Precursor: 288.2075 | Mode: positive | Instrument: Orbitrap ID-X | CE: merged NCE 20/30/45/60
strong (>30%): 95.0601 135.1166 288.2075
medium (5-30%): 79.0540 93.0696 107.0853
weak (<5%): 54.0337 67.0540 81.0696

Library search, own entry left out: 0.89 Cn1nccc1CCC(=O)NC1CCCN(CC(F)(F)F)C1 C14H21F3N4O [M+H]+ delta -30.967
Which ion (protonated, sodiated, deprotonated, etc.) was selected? [M+H]+
Neutral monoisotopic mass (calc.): 287.1998
What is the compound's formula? C17H25N3O
Which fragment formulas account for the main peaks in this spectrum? 135.1166 C10H15+; 107.0853 C8H11+; 95.0601 C5H7N2+; 93.0696 C7H9+; 79.0540 C6H7+
Assigned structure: CN(Cc1nccn1C)C(=O)C12CC3CC(CC(C3)C1)C2
